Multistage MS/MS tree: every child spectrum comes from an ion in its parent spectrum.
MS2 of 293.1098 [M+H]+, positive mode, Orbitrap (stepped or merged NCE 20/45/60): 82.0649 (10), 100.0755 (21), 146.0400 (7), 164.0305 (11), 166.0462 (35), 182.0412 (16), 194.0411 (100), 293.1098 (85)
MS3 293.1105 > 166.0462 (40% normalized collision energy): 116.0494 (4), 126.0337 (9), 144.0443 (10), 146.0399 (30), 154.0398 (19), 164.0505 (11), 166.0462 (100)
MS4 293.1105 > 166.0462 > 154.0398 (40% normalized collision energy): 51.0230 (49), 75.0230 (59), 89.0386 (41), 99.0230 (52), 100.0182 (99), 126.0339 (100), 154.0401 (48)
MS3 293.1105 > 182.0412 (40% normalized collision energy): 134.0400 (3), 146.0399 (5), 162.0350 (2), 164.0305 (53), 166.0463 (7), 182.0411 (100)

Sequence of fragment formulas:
C15H15F2N2O2+ -(C6H9NO2)-> C9H6F2N+
Composition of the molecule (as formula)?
C15H14F2N2O2
Which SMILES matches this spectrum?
c12ncc(C(=O)N3CCCC(O)C3)cc1c(F)ccc2F
